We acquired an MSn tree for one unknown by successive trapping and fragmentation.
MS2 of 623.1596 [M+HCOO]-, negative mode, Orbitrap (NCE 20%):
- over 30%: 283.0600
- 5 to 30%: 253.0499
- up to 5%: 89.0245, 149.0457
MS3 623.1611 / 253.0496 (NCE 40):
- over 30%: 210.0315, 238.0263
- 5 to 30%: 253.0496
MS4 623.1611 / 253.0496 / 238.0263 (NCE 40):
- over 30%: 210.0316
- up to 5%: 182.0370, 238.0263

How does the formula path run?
C28H31O16-, minus C13H22O12 gives C15H9O4-, minus CH3 gives C14H6O4-
{"formula": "C27H30O14", "class": "Anthracenes / Anthraquinones", "name": "damnacanthol-3-O-beta-primeveroside", "smiles": "COc1c(CO)c(OC2OC(COC3OCC(O)C(O)C3O)C(O)C(O)C2O)cc2c1C(=O)c1ccccc1C2=O", "main_family": "Rubiaceae"}
